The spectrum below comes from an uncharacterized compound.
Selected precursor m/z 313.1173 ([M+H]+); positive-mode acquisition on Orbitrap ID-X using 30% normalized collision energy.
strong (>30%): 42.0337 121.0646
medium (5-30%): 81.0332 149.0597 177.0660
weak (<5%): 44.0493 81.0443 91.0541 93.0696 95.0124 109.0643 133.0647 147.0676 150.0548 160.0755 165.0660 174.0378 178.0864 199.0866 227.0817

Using [M+H]+, the arithmetic 313.1173 - 1.0073 gives 312.1100 Da for M.
Mass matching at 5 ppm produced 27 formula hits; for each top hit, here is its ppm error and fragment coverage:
C11H17N6O3P +0.2 ppm, 99%
C12H17ClN6O2 -0.4 ppm, 99%
C10H13FN8O3 +1.8 ppm, 99%
C17H16N2O4 -3.2 ppm, 99%
Tied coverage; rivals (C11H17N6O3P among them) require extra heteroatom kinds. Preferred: C17H16N2O4, -3.2 ppm, RDBE 11.
Peak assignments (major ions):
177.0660 C9H9N2O2+, loss of C8H8O2
160.0755 C10H10NO+, loss of C7H7NO3
149.0597 C9H9O2+, loss of C8H8N2O2
121.0646 C8H9O+, loss of C9H8N2O3
42.0337 C2H4N+, loss of C15H13NO4
Substructure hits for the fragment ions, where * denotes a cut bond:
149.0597 *C(=O)COc1ccccc1C
121.0646 *COc1ccccc1C
All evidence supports C17H16N2O4 with the connectivity Cc1ccccc1OCC(=O)NCc1cc(-c2ccco2)on1.
